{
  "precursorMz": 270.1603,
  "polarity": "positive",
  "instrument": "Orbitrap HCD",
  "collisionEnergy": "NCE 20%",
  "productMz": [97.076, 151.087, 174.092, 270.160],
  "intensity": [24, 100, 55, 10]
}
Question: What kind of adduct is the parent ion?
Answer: [M+H]+
Question: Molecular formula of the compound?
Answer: C16H19N3O
Question: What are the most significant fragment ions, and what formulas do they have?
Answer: 174.092 C11H12NO+; 151.087 C8H11N2O+; 97.076 C5H9N2+
Question: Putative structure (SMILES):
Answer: n1(CCC(=O)N2CCc3ccccc32)nc(C)cc1C
